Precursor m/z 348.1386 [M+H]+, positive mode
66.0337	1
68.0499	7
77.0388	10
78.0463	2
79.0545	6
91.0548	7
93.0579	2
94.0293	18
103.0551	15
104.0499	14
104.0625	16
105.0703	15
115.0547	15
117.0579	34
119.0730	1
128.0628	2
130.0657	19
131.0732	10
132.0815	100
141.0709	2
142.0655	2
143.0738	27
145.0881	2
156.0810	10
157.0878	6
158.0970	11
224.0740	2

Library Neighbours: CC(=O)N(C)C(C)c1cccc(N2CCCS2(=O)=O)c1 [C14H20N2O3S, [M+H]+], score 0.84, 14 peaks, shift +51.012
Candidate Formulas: C17H21N3O3S (+2.8 ppm), C9H26ClN7OS2 (-4.5 ppm), C16H24Cl2FN3 (-5.2 ppm), C14H17N7O4 (-8.3 ppm), C15H20F3N3OS (+9.8 ppm); 72 CHNOPSFCl formulas within 10 ppm
Formula: C17H21N3O3S
Rdbe: 9
Smiles: CC(c1cccc(N2CCCS2(=O)=O)c1)N(C)C(=O)c1ccc[nH]1
Instrument: Bruker timsTOF Pro 2
Collision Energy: 60 eV
Ccs: 172.8
